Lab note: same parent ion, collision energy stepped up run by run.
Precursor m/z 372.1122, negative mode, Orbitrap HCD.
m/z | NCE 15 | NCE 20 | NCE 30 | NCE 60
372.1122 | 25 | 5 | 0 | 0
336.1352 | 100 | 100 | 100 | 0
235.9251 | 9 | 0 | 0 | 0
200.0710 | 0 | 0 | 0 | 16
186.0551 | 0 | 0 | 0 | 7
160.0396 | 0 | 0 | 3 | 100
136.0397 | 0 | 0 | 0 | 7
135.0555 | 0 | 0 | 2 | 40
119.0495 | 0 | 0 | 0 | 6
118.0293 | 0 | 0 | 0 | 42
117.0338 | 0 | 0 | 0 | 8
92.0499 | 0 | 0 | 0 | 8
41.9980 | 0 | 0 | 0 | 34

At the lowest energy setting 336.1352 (C19H18N3O3-) is the base peak; at the highest, 160.0396 (C9H6NO2-) is.
ADDUCT	[M+Cl]-
FRAGMENTS	336.1352 C19H18N3O3-; 200.0710 C12H10NO2-; 160.0396 C9H6NO2-; 118.0293 C7H4NO-; 41.9980 CNO-
FORMULA	C19H19N3O3
SMILES	Cc1ccc(C(=O)NCCCNc2cc(=O)oc3ccccc23)cn1
